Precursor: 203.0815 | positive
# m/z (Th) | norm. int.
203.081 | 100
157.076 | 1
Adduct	[M+H]+
Neutral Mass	202.0742
Candidate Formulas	C11H10N2O2 (0.0 ppm), C8H14ClF3 (+3.0 ppm), C6H11ClN6 (+4.2 ppm), C6H13F3N2S (-4.6 ppm)
Formula	C11H10N2O2
Precursor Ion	C11H11N2O2+
Smiles	O=C(O)Cn1cncc1-c1ccccc1
Instrument	Orbitrap ID-X
Collision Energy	NCE 20
